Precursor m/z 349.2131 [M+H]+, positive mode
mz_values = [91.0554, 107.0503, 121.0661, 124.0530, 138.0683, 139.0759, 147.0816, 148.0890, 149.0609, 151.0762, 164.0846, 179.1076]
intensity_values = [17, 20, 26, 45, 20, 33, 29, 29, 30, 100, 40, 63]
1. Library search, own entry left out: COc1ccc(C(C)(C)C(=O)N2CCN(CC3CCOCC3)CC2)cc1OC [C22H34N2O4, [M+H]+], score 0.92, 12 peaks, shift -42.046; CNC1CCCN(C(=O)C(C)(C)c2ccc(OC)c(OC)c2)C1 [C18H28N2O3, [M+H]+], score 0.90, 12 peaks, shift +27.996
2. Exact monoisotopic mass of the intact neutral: 348.2049
3. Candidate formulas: C20H24N6 (-1.2 ppm), C22H27F3 (-1.9 ppm), C18H33ClO4 (-2.6 ppm), C19H28N2O4 (+2.6 ppm), C19H31ClF2O (+7.7 ppm); 31 CHNOPSFCl formulas within 10 ppm
4. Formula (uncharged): C19H28N2O4
5. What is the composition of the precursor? C19H29N2O4+
6. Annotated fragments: 179.1076 C11H15O2+; 164.0846 C10H12O2+; 124.0530 C7H8O2+
7. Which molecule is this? 2-(3,4-dimethoxyphenyl)-N-(2,2-dimethyl-6-oxopiperidin-3-yl)-2-methylpropanamide
8. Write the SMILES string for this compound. COc1ccc(C(C)(C)C(=O)NC2CCC(=O)NC2(C)C)cc1OC
9. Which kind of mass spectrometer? Bruker timsTOF Pro 2
10. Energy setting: 60 eV
11. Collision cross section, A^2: 178.3
